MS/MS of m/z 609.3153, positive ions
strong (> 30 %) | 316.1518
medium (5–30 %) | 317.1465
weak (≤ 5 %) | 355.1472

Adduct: [2M+Na]+
Neutral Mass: 293.1627
Formula: C16H23NO4
Fragments: 316.1518 C16H23NNaO4+
Groups: amide, alcohol, methoxy, benzene ring, pyrrolidine
Smiles: COc1cc(OC)cc(C2CCN(C(=O)C(C)(C)O)C2)c1
Instrument: Bruker timsTOF Pro 2
Collision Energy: 20/40/60 eV combined
Ccs: 259.6
